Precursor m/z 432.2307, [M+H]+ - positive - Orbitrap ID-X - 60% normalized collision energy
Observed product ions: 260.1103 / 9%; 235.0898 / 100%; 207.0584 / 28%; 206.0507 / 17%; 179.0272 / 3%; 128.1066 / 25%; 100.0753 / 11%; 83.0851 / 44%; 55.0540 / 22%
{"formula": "C23H33N3O3S", "smiles": "CCOc1cccc2sc(N(CCCN3CCOCC3)C(=O)C3CCCCC3)nc12"}
